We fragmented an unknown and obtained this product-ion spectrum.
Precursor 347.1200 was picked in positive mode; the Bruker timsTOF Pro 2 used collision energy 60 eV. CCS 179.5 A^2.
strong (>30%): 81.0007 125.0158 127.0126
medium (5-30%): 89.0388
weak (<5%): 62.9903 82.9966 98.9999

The [M+H]+ assignment implies a neutral mass of 347.1200 - 1.0073 = 346.1127 Da.
formula_candidates=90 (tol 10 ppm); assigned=C15H23ClN2O3S; error=+2.7 ppm; rdbe=5
Peak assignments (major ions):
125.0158 C7H6Cl+, loss of C8H18N2O3S; chlorobenzyl
89.0388 C7H5+, loss of C8H19ClN2O3S
81.0007 CH5O2S+, loss of C14H19ClN2O
62.9903 CH3OS+, loss of C14H21ClN2O2
Cleavage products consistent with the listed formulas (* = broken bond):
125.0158 *C(*)c1ccc(Cl)cc1
81.0007 *S(C)(=O)=O
Matched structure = 1-[1-(4-chlorophenyl)propyl]-3-(4-methanesulfonylbutan-2-yl)urea, C15H23ClN2O3S, CCC(NC(=O)NC(C)CCS(C)(=O)=O)c1ccc(Cl)cc1
